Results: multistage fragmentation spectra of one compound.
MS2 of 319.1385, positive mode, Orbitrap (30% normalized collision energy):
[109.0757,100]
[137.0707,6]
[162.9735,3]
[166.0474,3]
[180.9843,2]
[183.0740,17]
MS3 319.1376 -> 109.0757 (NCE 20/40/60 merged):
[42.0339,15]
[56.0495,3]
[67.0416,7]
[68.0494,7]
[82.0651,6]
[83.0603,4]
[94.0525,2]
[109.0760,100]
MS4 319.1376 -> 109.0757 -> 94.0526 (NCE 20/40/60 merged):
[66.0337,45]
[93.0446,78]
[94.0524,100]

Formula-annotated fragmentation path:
C13H18F3N4O2+ -(C7H9F3N2O2)-> C6H9N2+ -(CH3)-> C5H6N2+
Name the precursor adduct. [M+H]+
Give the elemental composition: C13H17F3N4O2
Structure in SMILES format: C(C)(C(=O)N1CC(C(N)=O)C(C(F)(F)F)C1)c1cnn(C)c1
